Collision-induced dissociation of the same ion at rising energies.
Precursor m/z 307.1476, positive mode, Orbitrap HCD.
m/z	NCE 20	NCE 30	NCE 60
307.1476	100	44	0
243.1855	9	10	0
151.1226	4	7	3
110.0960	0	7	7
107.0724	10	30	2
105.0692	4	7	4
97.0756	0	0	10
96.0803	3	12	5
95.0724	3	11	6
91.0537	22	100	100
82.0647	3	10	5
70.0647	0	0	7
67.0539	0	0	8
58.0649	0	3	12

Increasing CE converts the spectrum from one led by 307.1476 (C16H23N2O2S+) to one led by 91.0537 (C7H7+).
1. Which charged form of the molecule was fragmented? [M+H-H2O]+
2. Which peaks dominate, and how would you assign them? 107.0724 C7H9N+; 97.0756 C5H9N2+; 96.0803 C6H10N+; 95.0724 C6H9N+; 91.0537 C7H7+; 58.0649 C3H8N+
3. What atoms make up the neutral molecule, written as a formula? C16H24N2O3S
4. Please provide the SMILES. O=S(=O)(Cc1ccccc1)N1CCN(CC(O)C2CC2)CC1
